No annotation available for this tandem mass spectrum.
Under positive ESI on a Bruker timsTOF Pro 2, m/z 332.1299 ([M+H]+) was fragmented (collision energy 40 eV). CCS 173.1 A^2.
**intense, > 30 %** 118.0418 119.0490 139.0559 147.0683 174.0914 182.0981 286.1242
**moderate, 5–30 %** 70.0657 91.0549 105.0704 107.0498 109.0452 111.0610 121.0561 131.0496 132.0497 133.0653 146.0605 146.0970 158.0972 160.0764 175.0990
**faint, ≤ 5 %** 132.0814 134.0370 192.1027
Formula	C18H18FNO4
Smiles	O=C(O)C1c2ccccc2OCCN1CCOc1ccccc1F
